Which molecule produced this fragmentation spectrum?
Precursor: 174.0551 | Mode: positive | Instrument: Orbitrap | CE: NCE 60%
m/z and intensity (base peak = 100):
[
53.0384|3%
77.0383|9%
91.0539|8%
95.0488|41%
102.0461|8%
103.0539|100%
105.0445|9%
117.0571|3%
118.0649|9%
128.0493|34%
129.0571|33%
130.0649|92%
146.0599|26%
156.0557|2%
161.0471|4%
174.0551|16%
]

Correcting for [M+H]+, the parent compound comes out at 174.0551 - 1.0073 = 173.0478 Da.
2 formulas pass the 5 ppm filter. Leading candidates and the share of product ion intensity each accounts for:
C10H7NO2 +0.8 ppm, 97%
C5H10F3NS -4.5 ppm, 0%
Result: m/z 130.0649 explained (C9H8N+, C10H7NO2); not explained (C5H10F3NS).
Note: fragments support C10H7NO2 best. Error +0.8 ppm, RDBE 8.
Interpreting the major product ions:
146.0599 C9H8NO+, loss of carbon monoxide (CO)
130.0649 C9H8N+, loss of carbon dioxide (CO2)
129.0571 C9H7N+, loss of CHO2
128.0493 C9H6N+, loss of formic acid (or H2O + CO) (CH2O2)
77.0383 C6H5+, loss of C4H3NO2; phenyl
Annotated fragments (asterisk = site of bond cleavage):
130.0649 *c1ccc2cnccc2c1
129.0571 *c1ccc2cnccc2c1
128.0493 *c1ccc2cnccc2c1
Identified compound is Isoquinoline-6-carboxylic acid; C10H7NO2; O=C(O)c1ccc2cnccc2c1
